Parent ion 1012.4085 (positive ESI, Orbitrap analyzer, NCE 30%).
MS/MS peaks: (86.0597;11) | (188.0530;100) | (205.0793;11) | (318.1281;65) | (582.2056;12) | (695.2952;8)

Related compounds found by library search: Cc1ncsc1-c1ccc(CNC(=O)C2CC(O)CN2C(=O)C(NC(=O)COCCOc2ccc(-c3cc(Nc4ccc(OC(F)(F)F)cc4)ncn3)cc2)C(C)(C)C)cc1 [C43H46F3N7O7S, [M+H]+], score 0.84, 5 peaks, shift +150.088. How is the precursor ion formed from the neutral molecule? [M+H]+. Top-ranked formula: C50H62ClN11O6S2. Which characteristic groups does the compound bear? amide, alcohol, benzene ring, piperazine, pyrrolidine, thiazole, pyrimidine. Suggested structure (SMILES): Cc1nc(Nc2ncc(C(=O)Nc3c(C)cccc3Cl)s2)cc(N2CCN(C(=O)CCCCCCC(=O)NC(C(=O)N3CC(O)CC3C(=O)NCc3ccc(-c4scnc4C)cc3)C(C)(C)C)CC2)n1.
